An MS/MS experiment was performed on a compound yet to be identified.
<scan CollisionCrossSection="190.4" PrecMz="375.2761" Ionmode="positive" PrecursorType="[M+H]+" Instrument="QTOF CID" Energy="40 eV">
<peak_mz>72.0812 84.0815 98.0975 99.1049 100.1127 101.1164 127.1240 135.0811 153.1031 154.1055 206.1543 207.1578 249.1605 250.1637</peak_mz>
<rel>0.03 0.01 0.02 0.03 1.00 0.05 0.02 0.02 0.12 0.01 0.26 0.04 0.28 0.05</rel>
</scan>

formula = C21H34N4O2
name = N-({2-[2-(diethylamino)ethoxy]phenyl}methyl)-1,4-diazabicyclo[3.2.2]nonane-4-carboxamide
smiles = CCN(CC)CCOc1ccccc1CNC(=O)N1CCN2CCC1CC2
